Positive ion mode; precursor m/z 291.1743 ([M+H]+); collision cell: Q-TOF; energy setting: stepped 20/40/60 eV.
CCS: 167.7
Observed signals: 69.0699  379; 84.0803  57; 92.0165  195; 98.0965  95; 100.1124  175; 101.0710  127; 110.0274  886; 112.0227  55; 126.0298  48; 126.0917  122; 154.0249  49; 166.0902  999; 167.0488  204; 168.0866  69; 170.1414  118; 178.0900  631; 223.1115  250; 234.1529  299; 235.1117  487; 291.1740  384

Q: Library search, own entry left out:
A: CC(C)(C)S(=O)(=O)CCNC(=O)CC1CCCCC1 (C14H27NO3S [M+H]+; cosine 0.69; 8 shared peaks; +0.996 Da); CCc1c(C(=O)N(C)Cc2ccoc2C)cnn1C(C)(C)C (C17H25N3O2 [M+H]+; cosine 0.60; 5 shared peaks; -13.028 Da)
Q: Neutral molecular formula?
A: C13H26N2O3S
Q: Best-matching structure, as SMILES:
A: CC(C1CC1)N(C)C(=O)NCCS(=O)(=O)C(C)(C)C
